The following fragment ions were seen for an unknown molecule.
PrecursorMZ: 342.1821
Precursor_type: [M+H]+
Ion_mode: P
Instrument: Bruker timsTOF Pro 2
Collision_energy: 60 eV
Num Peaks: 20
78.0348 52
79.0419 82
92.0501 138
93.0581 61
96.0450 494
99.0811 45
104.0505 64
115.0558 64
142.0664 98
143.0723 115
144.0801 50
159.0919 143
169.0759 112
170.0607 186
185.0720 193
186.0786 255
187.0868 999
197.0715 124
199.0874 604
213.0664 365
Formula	C19H23N3O3
Smiles	CC(C)(C)CC(=O)NCC(=O)Nc1cccc(Oc2ccncc2)c1
